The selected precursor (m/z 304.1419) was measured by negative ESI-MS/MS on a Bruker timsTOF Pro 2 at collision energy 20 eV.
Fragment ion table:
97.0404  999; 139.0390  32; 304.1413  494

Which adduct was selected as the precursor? [M-H]-
Possible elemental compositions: C14H19N5O3 (+1.3 ppm), C12H21F2N5S (+2.0 ppm), C13H23NO7 (+5.7 ppm); 18 CHNOPSFCl formulas within 10 ppm
State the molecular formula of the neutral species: C14H19N5O3
Resolved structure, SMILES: Cc1conc1NC(=O)NC1CCOC1c1cnn(C)c1C
